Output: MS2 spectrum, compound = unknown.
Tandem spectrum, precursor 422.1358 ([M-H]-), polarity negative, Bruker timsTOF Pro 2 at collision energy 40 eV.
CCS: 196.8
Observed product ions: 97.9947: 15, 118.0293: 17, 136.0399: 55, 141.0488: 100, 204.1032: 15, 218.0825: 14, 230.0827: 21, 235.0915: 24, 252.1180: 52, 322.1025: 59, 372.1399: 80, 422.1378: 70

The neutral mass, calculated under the [M-H]- assumption, is 422.1358 + 1.0073 = 423.1431 Da.
formula_candidates=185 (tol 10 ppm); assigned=C20H23F2N3O3S; error=+0.6 ppm; rdbe=10
Peak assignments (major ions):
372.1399 C19H22N3O3S-, loss of CF2
322.1025 C18H16N3OS-, loss of C2H6F2O2
252.1180 C12H18N3OS-, loss of C8H4F2O2
235.0915 C12H15N2OS-, loss of C8H7F2NO2
230.0827 C13H12NO3-, loss of C7H10F2N2S
204.1032 C12H14NO2-, loss of C8H8F2N2OS
141.0488 C6H9N2S-, loss of C14H13F2NO3
136.0399 C7H6NO2-, loss of C13H16F2N2OS
118.0293 C7H4NO-, loss of C13H18F2N2O2S
Fragment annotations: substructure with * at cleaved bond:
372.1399 *Oc1ccccc1C(=O)N1CCCC(C(=O)Nc2nc(C(C)C)cs2)C1
252.1180 *N1CCCC(C(=O)Nc2nc(C(C)C)cs2)C1
235.0915 *CCCC(C*)C(=O)Nc1nc(C(C)C)cs1
230.0827 *Oc1ccccc1C(=O)N1CCCC(C(*)=O)C1
Result: 1-[2-(difluoromethoxy)benzoyl]-N-[4-(propan-2-yl)-1,3-thiazol-2-yl]piperidine-3-carboxamide | C20H23F2N3O3S | CC(C)c1csc(NC(=O)C2CCCN(C(=O)c3ccccc3OC(F)F)C2)n1
